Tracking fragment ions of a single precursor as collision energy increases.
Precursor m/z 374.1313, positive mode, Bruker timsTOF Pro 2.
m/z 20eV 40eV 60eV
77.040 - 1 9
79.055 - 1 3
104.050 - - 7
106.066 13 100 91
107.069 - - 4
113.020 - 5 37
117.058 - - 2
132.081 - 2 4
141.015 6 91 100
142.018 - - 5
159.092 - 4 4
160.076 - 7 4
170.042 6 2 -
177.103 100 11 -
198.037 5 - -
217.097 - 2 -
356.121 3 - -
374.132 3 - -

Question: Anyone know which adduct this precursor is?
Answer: [M+H]+
Question: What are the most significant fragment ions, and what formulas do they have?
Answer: 141.015 C7H3F2O+; 113.020 C6H3F2+; 106.066 C7H8N+
Question: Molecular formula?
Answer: C19H17F2N3O3
Question: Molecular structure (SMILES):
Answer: O=C(CNC(=O)c1ccc(F)c(F)c1)NC1CCN(c2ccccc2)C1=O
